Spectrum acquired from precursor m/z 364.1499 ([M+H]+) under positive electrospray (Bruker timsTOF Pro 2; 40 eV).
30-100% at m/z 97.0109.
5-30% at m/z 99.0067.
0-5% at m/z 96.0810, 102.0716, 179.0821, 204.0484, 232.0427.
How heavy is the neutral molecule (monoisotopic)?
363.1417
Possible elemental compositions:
C26H18FN (+0.8 ppm), C18H22FN3O2S (+2.6 ppm), C13H20F3N7S (-7.4 ppm), C9H21F3N7O3P (+8.4 ppm), C12H27FNO8P (-8.8 ppm); 83 CHNOPSFCl formulas within 10 ppm
Which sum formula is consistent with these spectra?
C18H22FN3O2S
Can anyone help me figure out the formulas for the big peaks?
97.0109 C5H5S+
Substructure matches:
amide; tertiary amine; pyridine; pyrrolidine; thiophene
Top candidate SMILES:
CN(CC1CC(F)CN1Cc1cccs1)C(=O)c1ccn(C)c(=O)c1
